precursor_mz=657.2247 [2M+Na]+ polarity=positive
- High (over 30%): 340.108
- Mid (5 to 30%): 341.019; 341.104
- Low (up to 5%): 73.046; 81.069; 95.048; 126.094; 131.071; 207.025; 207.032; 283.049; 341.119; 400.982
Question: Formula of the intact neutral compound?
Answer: C16H16FN3O3
Question: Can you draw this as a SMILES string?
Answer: NC(=O)C1CCN(C(=O)c2cc(-c3cccc(F)c3)no2)CC1
Question: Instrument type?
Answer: Bruker timsTOF Pro 2
Question: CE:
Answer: 60 eV
Question: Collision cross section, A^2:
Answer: 236.2
